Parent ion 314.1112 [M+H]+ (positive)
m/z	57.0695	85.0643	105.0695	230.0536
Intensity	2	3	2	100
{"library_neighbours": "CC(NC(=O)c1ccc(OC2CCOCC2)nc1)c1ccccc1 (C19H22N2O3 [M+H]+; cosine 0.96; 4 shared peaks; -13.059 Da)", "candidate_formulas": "C14H14F3N3O2 (+0.4 ppm), C15H18F2NO2P (-1.3 ppm), C10H24N3O2PS2 (-2.7 ppm); 26 CHNOPSFCl formulas within 5 ppm", "formula": "C14H14F3N3O2", "smiles": "CCCCC(=O)Nc1nnc(-c2ccc(C(F)(F)F)cc2)o1", "instrument": "Orbitrap ID-X", "collision_energy": "NCE 20"}
